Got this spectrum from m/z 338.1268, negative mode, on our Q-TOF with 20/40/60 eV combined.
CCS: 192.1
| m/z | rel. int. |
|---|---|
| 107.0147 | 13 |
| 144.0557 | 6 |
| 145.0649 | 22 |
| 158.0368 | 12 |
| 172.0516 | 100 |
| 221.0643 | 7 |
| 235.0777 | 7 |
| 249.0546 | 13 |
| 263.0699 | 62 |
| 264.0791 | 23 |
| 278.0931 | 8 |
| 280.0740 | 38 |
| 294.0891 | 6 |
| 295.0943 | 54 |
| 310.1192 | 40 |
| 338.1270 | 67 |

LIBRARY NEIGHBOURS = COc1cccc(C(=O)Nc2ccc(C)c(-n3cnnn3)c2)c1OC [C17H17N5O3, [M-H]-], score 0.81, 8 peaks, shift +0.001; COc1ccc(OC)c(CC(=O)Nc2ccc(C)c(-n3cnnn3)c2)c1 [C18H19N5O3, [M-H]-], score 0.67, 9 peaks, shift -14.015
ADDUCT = [M-H]-
NEUTRAL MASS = 339.1331
FORMULA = C17H17N5O3
FRAGMENTS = 144.0557 C8H6N3-
SMILES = COc1ccc(OC)c(C(=O)Nc2ccc(C)c(-n3cnnn3)c2)c1
